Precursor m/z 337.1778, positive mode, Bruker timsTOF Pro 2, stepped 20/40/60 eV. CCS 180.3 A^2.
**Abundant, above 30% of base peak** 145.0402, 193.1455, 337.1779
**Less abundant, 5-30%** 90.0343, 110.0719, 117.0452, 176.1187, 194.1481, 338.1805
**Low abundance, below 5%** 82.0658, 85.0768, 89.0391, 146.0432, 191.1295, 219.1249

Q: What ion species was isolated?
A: [M+H]+
Q: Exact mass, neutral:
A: 336.1699
Q: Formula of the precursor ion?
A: C18H21N6O+
Q: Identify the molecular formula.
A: C18H20N6O
Q: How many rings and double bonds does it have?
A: 12
Q: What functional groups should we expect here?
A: amide; benzene ring; piperidine; pyrazole
Q: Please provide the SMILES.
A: O=C(c1n[nH]c2ccccc12)N1CCC(c2nnc3n2CCC3)CC1
